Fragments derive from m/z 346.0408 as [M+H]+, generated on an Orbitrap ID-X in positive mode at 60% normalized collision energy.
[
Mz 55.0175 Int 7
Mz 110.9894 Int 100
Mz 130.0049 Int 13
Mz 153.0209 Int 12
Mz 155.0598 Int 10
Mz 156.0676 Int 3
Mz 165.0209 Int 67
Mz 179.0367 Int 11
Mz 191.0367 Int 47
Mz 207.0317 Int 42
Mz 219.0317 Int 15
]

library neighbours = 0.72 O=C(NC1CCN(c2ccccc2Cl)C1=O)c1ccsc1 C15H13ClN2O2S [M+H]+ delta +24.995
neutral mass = 345.0339
formula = C16H12ClN3O2S
fragments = 191.0367 C10H8ClN2+; 165.0209 C8H6ClN2+; 110.9894 C5H3OS+
smiles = O=C(c1ccsc1)N1CCc2nc3ccc(Cl)cn3c(=O)c2C1
